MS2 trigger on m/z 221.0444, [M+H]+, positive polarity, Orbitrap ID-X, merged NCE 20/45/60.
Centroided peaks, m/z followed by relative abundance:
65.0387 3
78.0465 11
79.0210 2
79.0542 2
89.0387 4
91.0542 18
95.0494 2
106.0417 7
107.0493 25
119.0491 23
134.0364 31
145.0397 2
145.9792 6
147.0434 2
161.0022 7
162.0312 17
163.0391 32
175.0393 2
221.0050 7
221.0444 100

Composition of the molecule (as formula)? C11H8O5
Any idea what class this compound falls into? Coumarins and derivatives
Identify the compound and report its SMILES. O=C(O)COc1ccc2ccc(=O)oc2c1
